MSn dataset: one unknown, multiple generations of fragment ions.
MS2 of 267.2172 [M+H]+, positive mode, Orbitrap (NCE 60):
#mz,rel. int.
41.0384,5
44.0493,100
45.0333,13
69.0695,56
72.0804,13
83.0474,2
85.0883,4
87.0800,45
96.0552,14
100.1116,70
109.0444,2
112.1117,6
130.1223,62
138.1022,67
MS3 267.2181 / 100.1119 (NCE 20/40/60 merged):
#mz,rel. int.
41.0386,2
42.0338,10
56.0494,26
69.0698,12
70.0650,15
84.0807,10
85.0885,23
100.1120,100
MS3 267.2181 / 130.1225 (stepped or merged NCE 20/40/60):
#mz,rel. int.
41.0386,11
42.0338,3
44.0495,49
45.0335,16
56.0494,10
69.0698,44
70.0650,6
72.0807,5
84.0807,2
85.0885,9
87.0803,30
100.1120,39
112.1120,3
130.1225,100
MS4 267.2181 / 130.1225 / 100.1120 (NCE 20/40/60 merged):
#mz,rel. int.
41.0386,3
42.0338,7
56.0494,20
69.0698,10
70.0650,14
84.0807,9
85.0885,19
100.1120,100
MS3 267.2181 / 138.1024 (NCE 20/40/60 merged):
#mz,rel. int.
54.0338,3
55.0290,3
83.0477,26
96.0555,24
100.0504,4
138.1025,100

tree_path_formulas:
C14H27N4O+, minus C8H13N3O gives C6H14N+
C14H27N4O+, minus C7H11N3 gives C7H16NO+, minus CH2O gives C6H14N+
C14H27N4O+, minus C7H15NO gives C7H12N3+
{"formula": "C14H26N4O", "smiles": "CC(N(C)Cc1nnc2n1CCCCC2)C(C)(C)O"}
